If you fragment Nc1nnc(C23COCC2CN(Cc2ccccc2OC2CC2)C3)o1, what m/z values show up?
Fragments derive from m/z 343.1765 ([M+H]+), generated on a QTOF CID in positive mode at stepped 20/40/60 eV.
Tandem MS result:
343.1767:750
147.0807:800
132.0572:212
119.0860:242
107.0496:338
91.0547:999
